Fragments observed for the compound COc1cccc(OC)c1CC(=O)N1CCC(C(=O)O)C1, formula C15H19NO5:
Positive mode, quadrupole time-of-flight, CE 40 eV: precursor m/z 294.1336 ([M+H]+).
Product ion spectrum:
77.040:10 [C6H5+] / 91.055:82 [C7H7+] / 93.071:18 [C7H9+] / 98.061:23 [C5H8NO+] / 103.055:6 [C8H7+] / 116.071:12 [C5H10NO2+] / 121.066:18 [C8H9O+] / 123.081:14 [C8H11O+] / 151.076:100 [C9H11O2+]
